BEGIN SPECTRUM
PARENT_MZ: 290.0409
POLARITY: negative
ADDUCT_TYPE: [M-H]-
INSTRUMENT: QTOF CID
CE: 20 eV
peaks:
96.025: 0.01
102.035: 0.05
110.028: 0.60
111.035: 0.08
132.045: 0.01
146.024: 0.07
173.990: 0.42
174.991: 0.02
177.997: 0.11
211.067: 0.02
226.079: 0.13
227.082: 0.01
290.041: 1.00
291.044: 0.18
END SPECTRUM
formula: C13H10FN3O2S
smiles: Fc1cnccc1NS(=O)(=O)Cc1ccc(C#N)cc1
